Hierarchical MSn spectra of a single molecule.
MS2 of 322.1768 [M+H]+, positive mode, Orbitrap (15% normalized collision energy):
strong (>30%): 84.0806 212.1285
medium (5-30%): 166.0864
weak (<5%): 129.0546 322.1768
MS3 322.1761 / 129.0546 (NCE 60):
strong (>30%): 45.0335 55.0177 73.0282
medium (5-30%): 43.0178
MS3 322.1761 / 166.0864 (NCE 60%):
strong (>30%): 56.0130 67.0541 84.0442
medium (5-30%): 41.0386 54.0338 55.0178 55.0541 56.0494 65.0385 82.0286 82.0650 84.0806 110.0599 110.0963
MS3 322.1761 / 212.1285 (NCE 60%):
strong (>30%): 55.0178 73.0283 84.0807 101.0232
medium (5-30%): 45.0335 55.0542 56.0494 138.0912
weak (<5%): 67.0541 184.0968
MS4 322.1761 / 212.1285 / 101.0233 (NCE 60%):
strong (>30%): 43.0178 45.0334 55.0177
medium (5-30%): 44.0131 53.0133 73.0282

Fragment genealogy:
C16H24N3O4+, minus C10H15N3O gives C6H9O3+
C16H24N3O4+, minus C7H12N2O2 gives C9H12NO2+
C16H24N3O4+, minus C5H6N2O gives C11H18NO3+, minus C7H13N gives C4H5O3+
1. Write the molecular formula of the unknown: C16H23N3O4
2. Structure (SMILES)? CCOC(=O)CCC(=O)N1CCCC(Oc2ccnc(C)n2)C1
